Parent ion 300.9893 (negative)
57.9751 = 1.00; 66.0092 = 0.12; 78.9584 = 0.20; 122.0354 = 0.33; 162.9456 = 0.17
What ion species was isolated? [M-H]-. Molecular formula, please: C9H10N4O2S3. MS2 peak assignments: 162.9456 C3H3N2S3-; 57.9751 CNS-. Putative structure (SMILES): c1(C)cc(NC(=O)CSc2nc(SC)ns2)no1. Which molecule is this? Acetamide, N-(5-methyl-3-isoxazolyl)-2-[[3-(methylthio)-1,2,4-thiadiazol-5-yl]thio]-. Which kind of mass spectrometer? Orbitrap ID-X. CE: 60% (normalized).
